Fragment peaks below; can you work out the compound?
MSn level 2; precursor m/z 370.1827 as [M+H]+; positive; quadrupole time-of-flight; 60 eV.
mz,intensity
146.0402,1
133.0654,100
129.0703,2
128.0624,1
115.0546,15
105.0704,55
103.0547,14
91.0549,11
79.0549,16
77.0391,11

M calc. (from [M+H]+): 370.1827 - 1.0073 = 369.1754 Da
Mass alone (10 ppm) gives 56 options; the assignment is C22H24FNO3, error +3.8 ppm, RDBE 11.
Which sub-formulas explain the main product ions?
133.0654 C9H9O+, loss of C13H16FNO2
115.0546 C9H7+, loss of C13H18FNO3
105.0704 C8H9+, loss of C14H16FNO3
103.0547 C8H7+, loss of C14H18FNO3
77.0391 C6H5+, loss of C16H20FNO3; phenyl
Interpreted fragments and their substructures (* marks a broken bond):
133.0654 *C1OCCc2ccccc21
105.0704 *CCc1ccccc1*
103.0547 *CCc1ccccc1*
On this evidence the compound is 2-(3,4-dihydro-1H-2-benzopyran-1-yl)-N-(3-fluorophenyl)-N-(oxan-4-yl)acetamide (C22H24FNO3), SMILES O=C(CC1OCCc2ccccc21)N(c1cccc(F)c1)C1CCOCC1.
